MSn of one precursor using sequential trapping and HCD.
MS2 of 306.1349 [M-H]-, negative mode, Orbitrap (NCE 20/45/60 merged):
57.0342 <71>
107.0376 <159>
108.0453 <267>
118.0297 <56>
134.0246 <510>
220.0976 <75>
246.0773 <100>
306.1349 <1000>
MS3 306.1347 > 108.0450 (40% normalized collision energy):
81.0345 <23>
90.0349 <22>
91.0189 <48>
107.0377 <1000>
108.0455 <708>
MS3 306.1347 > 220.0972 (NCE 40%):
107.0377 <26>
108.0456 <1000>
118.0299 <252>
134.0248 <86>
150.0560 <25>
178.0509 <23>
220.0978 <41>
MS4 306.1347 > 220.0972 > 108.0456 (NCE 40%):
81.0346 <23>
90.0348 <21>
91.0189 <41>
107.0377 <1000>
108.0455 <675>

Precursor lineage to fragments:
C16H20NO5- -(C10H14O4)-> C6H6NO-
C16H20NO5- -(C4H6O2)-> C12H14NO3- -(C6H8O2)-> C6H6NO-
1. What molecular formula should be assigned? C16H21NO5
2. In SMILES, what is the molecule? c1cccc(OCCC)c1NC(=O)C1CC(C)C(C(=O)O)O1
